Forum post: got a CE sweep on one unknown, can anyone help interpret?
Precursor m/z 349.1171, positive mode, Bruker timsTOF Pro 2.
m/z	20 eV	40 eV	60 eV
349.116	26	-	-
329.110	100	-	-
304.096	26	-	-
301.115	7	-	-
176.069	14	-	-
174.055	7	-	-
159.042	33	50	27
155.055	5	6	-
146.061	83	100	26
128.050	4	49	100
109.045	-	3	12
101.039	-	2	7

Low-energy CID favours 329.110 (C18H15F2N2O2+), whereas high-energy CID favours 128.050 (C9H6N+).
- What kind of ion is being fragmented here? [M+H]+
- Based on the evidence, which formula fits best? C18H15F3N2O2
- SMILES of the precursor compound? O=C1CC(C(=O)NCc2ccc(C(F)(F)F)cc2)c2ccccc2N1
